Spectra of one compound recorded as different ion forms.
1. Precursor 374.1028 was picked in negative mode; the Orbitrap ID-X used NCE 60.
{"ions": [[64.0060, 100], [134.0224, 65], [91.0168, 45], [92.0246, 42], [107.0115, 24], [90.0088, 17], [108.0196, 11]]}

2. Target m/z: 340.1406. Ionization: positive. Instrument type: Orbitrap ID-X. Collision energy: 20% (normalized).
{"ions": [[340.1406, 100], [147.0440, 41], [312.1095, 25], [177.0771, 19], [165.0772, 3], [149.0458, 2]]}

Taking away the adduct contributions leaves 339.1334 from 374.1028 as [M+Cl]-; 339.1333 from 340.1406 as [M+H]+.
formula	C17H17N5O3
smiles	CCOc1nccn2c(CNC(=O)c3ccc(C(C)=O)cc3)nnc12
